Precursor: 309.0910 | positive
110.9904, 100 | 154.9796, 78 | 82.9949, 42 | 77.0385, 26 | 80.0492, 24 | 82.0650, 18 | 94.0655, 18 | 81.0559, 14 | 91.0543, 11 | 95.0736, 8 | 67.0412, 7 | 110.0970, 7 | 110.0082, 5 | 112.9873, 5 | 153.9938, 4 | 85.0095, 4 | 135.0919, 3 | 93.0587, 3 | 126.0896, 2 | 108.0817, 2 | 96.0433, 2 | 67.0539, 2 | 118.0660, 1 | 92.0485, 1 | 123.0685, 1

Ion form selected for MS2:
[M+H]+
From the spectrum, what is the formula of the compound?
C14H16N2O4S
Hydrogen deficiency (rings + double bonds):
8
Please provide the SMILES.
CCc1noc(CC)c1CNC(=O)c1ccc(C(=O)O)s1
Instrument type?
Bruker timsTOF Pro 2
Collision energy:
60 eV
CCS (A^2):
174.9
